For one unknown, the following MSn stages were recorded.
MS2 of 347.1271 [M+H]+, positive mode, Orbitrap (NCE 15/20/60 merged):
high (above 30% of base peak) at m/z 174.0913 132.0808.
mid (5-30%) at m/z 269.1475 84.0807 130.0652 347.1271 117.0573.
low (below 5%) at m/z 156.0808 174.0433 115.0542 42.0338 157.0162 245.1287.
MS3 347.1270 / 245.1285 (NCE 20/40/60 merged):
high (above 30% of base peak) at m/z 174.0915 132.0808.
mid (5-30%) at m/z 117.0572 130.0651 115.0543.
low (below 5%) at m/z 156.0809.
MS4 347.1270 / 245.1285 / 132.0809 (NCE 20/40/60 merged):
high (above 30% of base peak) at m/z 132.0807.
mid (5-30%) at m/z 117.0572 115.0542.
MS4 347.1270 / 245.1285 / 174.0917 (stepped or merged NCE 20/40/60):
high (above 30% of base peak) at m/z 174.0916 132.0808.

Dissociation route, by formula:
C17H20ClN4O2+, minus C3H3ClN2 gives C14H17N2O2+, minus C5H7NO2 gives C9H10N+
C17H20ClN4O2+, minus C3H3ClN2 gives C14H17N2O2+, minus C3H5NO gives C11H12NO+
- Which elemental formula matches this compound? C17H19ClN4O2
- What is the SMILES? CC(=O)N1CCC(NC(=O)CCn2cc(Cl)cn2)c2ccccc21
